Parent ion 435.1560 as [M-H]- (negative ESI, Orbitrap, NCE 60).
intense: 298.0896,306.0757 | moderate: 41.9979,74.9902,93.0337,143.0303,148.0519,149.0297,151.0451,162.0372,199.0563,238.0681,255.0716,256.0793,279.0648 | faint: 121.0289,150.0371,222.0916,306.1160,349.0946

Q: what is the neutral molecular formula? C22H26F2N2O3S. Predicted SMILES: CC(=O)Nc1sc2c(c1C(c1ccc(OC(F)F)cc1)N1CCOCC1)CCCC2.
